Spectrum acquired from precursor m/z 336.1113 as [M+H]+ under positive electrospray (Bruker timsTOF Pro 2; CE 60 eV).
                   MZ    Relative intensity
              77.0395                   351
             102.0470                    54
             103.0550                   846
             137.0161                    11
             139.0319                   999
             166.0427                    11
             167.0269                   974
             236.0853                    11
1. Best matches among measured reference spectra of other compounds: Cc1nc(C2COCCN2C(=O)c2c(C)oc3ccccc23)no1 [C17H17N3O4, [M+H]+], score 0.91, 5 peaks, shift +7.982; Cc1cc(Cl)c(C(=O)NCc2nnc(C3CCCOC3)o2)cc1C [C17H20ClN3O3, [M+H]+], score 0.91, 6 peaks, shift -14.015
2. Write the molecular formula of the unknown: C16H18ClN3O3
3. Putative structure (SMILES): Cc1ccc(C(=O)NC2COCC2Oc2cn[nH]c2)c(Cl)c1C
